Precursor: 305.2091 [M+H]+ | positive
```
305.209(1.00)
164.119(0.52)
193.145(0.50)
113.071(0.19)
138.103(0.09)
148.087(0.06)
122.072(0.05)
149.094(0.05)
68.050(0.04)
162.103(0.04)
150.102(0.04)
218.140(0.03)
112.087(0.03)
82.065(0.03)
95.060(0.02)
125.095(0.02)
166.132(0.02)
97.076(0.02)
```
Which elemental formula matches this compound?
C15H24N6O
Fragment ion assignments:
193.145 C10H17N4+, 164.119 C9H14N3+, 113.071 C5H9N2O+
Predicted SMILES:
CC(C)c1nc2n(n1)CC(NCc1nnc(C(C)C)o1)CC2
Instrument:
Bruker timsTOF Pro 2
Which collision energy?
20/40/60 eV combined
Collision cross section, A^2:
172.6
